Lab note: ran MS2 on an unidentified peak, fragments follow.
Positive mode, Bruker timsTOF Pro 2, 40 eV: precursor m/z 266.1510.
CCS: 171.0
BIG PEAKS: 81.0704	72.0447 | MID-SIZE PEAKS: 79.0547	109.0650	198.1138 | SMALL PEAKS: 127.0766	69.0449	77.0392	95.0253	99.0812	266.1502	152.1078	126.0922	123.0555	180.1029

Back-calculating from [M+H]+, 266.1510 - 1.0073 yields a neutral mass of 265.1437 Da.
Only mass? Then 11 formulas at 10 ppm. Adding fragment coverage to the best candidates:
C13H19N3O3 +4.1 ppm, 100%
C11H16FN7 -5.3 ppm, 94%
C7H20N7O2P +8.0 ppm, 98%
C8H17F2N7O -9.6 ppm, 90%
Coverage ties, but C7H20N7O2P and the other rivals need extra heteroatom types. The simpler C13H19N3O3 is right (+4.1 ppm; RDBE 6).
Main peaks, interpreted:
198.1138 C10H16NO3+, loss of C3H4N2
109.0650 C7H9O+, loss of C6H11N3O2
81.0704 C6H9+, loss of C7H11N3O3
79.0547 C6H7+, loss of C7H13N3O3
72.0447 C3H6NO+, loss of C10H14N2O2
Formula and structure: C13H19N3O3; O=C(CCn1ccnc1)NC1CCC(C(=O)O)CC1
